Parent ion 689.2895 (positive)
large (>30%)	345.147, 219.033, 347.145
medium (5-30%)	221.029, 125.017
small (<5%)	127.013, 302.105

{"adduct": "[2M+H]+", "formula": "C18H21ClN4O", "smiles": "O=C(c1cnn(Cc2ccccc2Cl)c1)N1CCN(C2CC2)CC1", "instrument": "Bruker timsTOF Pro 2", "collision_energy": "stepped 20/40/60 eV", "ccs": "264.2"}
